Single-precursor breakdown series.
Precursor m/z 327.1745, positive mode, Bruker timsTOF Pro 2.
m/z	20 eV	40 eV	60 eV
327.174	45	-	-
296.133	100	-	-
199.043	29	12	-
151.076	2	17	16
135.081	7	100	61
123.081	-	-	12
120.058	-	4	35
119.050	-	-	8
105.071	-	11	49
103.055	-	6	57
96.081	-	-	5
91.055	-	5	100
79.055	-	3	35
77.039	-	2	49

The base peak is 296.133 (C15H22NO3S+) when the collision energy is low and 91.055 (C7H7+) when it is high.
1. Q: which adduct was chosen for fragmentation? [M+H]+
2. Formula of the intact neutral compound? C16H26N2O3S
3. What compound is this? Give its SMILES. CNCC1CCN(S(=O)(=O)c2cc(C)c(OC)cc2C)CC1
4. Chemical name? {[1-(4-methoxy-2,5-dimethylbenzenesulfonyl)piperidin-4-yl]methyl}(methyl)amine
